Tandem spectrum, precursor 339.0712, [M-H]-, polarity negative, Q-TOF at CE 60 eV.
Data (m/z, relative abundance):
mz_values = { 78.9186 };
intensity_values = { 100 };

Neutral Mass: 340.0786
Formula: C15H21BrN2O2
Smiles: CC(c1ccc(Br)cc1)N1CCN(CCC(=O)O)CC1
